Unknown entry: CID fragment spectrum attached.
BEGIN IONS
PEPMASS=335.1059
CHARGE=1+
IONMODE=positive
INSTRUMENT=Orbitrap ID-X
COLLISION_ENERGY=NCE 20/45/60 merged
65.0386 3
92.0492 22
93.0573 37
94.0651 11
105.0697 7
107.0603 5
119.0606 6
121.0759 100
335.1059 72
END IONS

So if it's [M+H]+, the molecule itself is 335.1059 - 1.0073 = 334.0986 Da.
Formula: C16H18N2O4S, -0.3 ppm, RDBE 9 (one of 45 candidates at 5 ppm).
Proposed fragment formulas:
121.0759 C7H9N2+, loss of C9H10O4S
105.0697 C8H9+, loss of C8H10N2O4S
94.0651 C6H8N+, loss of C10H11NO4S
93.0573 C6H7N+, loss of C10H12NO4S
92.0492 C6H6N+, loss of C10H13NO4S
Cleaved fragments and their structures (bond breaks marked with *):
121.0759 *CN(*)Cc1cccnc1
105.0697 *c1ccccc1CC
94.0651 *Cc1cccnc1
93.0573 *Cc1cccnc1
Structure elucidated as C(C)c1ccccc1S(=O)(=O)N(CC(=O)O)Cc1cccnc1; its formula is C16H18N2O4S.
